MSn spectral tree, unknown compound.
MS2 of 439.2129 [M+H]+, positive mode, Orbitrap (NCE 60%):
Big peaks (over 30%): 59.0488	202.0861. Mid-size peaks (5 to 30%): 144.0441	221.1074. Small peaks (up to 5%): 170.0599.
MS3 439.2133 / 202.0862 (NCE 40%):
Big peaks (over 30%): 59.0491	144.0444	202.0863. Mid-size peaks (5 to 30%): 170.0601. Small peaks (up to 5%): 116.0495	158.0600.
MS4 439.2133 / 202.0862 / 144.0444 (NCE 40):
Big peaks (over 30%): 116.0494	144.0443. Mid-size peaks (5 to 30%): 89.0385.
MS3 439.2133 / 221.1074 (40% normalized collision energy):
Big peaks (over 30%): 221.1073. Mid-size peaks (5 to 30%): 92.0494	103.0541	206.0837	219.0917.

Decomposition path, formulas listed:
C27H27N4O2+, minus C15H15N3 gives C12H12NO2+, minus C3H6O gives C9H6NO+
C27H27N4O2+, minus C12H14N2O2 gives C15H13N2+
Formula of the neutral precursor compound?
C27H26N4O2
Can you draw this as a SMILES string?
COCCn1cc(C(=O)NC(Cc2ccccc2)c2nc3ccccc3[nH]2)c2ccccc21
